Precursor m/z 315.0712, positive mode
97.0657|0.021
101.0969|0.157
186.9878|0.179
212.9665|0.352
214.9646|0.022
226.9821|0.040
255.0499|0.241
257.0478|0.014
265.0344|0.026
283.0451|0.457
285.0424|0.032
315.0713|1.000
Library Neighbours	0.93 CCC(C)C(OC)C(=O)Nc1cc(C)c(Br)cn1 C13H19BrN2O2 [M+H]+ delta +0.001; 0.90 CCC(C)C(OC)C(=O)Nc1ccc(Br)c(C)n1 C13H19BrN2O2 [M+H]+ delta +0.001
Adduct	[M+H]+
Formula	C13H19BrN2O2
Fragments	283.0451 C12H16BrN2O+; 255.0499 C11H16BrN2+; 212.9665 C7H6BrN2O+; 186.9878 C6H8BrN2+; 101.0969 C6H13O+
Smiles	CCC(C)C(OC)C(=O)Nc1ncc(C)cc1Br
Instrument	Bruker timsTOF Pro 2
Collision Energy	20 eV
Ccs	162.6
